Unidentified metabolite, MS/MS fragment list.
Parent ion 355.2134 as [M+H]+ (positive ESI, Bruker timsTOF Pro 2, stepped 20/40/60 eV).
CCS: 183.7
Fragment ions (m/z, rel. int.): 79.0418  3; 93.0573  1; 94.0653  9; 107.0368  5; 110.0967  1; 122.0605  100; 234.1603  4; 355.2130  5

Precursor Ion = C20H27N4O2+
Fragments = 234.1603 C13H20N3O+; 122.0605 C7H8NO+; 94.0653 C6H8N+; 79.0418 C5H5N+
Formula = C20H26N4O2
Rdbe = 10
Smiles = CCc1[nH]ccc1C(=O)N1CC2CCCC2(c2nc(CC3CC3)no2)C1
